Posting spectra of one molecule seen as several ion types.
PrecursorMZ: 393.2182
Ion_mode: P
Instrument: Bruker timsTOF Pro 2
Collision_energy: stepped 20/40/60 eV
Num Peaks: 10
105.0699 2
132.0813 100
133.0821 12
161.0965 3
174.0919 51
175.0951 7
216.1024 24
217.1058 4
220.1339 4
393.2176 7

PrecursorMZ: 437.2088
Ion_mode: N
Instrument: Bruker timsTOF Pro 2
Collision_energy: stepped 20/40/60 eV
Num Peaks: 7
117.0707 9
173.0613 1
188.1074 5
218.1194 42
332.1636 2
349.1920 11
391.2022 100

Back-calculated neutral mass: 392.2109 from 393.2182 as [M+H]+, 392.2106 from 437.2088 as [M+HCOO]-.
{"formula": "C24H28N2O3", "fragments": "from the [M+HCOO]- precursor, 391.2022 C24H27N2O3-; 349.1920 C22H25N2O2-; 218.1194 C13H16NO2-; 188.1074 C12H14NO-; 117.0707 C9H9-", "smiles": "COc1cccc(C2(CNC(=O)CC3c4ccccc4CCN3C(C)=O)CC2)c1"}
